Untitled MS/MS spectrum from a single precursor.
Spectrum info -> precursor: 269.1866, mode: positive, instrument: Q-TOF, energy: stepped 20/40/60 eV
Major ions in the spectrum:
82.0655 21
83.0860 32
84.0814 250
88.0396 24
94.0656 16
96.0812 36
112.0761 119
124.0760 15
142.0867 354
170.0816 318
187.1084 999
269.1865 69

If [M+H]+ is correct, the neutral compound is 269.1866 - 1.0073 = 268.1793 Da.
Formula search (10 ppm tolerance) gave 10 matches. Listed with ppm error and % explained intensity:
C7H24N8OS -0.2 ppm, 91%
C14H24N2O3 +2.4 ppm, 100%
C8H25N6O2P +6.2 ppm, 74%
C7H21FN8O2 +8.1 ppm, 74%
Final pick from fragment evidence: C14H24N2O3, at +2.4 ppm, RDBE 4.
Annotated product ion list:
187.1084 C8H15N2O3+, loss of C6H10
170.0816 C8H12NO3+, loss of C6H13N
142.0867 C7H12NO2+, loss of C7H13NO
112.0761 C6H10NO+, loss of C8H15NO2
84.0814 C5H10N+, loss of C9H15NO3; tetrahydropyridinium (piperidine type)
Possible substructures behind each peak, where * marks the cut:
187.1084 *OCC(=O)N1CCC(C(N)=O)CC1
170.0816 *OCC(=O)N1CCC(C(*)=O)CC1
142.0867 *OCC(=O)N1CCC(*)CC1
84.0814 *C1CCN(*)CC1
Confirmed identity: 1-[2-(cyclohexyloxy)acetyl]piperidine-4-carboxamide, C14H24N2O3, NC(=O)C1CCN(C(=O)COC2CCCCC2)CC1
